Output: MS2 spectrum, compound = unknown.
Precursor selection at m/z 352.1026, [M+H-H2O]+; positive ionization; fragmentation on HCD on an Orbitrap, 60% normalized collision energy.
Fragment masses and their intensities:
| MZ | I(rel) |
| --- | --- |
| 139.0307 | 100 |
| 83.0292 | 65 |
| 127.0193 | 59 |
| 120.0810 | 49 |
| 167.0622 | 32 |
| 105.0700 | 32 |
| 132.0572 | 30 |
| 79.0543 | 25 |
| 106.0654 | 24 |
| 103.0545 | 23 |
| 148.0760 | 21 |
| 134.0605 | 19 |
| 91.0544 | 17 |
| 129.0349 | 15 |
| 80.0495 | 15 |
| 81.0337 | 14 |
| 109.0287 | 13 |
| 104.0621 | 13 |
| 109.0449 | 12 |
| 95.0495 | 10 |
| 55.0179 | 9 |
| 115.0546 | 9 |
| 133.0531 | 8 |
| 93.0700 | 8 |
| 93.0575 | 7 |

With [M+H-H2O]+ as the ion type, we get M = 352.1026 + 17.0033 = 369.1059.
Mass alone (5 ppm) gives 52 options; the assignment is C17H20FNO5S, error +3.4 ppm, RDBE 8.
Reading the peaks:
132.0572 C9H8O+, loss of C8H11FNO3S
120.0810 C8H10N+, loss of C9H9FO4S
105.0700 C8H9+, loss of C9H10FNO4S
83.0292 C5H4F+, loss of C12H15NO4S
79.0543 C6H7+, loss of C11H12FNO4S
Compound: CCOc1ccc(S(=O)(=O)NCC(O)(c2ccco2)C2CC2)cc1F; Formula: C17H20FNO5S
Stereochemistry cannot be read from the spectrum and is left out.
